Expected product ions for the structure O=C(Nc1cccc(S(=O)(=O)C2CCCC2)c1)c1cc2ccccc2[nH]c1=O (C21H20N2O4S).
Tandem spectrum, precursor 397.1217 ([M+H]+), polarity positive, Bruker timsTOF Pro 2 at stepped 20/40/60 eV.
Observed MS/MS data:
#1 116.0502   25
#2 128.0505   6
#3 144.0449   4
#4 172.0398   100
#5 246.0790   3
#6 311.0494   3
#7 397.1220   10
CCS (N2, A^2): 193.4
